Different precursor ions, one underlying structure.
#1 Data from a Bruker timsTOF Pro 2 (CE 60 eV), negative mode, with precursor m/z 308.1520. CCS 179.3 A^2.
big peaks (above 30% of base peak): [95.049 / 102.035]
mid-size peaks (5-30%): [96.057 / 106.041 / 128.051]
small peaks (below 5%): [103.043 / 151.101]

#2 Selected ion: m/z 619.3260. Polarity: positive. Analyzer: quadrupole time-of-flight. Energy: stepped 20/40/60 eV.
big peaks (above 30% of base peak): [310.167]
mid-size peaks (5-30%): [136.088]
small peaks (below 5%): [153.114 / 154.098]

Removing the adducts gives 309.1593 from 308.1520 as [M-H]-, 309.1594 from 619.3260 as [2M+H]+.
1. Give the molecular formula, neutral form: C17H19N5O
2. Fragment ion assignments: from the [M-H]- precursor, 128.051 C9H6N-; 106.041 C5H4N3-; 102.035 C7H4N-; 96.057 C4H6N3-; 95.049 C6H7O-
3. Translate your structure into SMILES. Cc1nnc2n1CC(NC(=O)CCc1ccc(C#N)cc1)CC2
